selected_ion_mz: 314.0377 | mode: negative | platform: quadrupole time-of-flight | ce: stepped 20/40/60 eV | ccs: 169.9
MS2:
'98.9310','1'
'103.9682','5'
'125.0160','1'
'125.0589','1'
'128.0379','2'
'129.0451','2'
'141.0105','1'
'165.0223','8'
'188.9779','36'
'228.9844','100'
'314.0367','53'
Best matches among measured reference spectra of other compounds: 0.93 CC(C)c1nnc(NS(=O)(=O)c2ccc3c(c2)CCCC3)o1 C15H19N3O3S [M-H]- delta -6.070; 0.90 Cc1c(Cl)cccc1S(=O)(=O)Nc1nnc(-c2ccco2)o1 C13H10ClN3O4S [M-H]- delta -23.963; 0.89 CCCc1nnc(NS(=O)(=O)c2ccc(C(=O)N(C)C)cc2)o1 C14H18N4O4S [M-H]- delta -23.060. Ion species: [M-H]-. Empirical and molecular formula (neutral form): C12H14ClN3O3S. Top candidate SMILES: Cc1ccc(Cl)c(S(=O)(=O)Nc2nnc(C(C)C)o2)c1.
